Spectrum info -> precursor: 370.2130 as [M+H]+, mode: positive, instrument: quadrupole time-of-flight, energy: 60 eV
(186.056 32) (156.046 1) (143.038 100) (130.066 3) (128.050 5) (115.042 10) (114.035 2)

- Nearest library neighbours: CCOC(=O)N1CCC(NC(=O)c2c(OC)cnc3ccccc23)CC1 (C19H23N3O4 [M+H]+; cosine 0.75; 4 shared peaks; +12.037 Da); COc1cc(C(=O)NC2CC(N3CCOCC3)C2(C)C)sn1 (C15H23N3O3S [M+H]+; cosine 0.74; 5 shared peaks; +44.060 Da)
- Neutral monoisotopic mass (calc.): 369.2052
- Best-fit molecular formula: C21H27N3O3
- Which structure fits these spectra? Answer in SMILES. COc1cnc2ccccc2c1C(=O)N1CCC(N2CCCOCC2)CC1
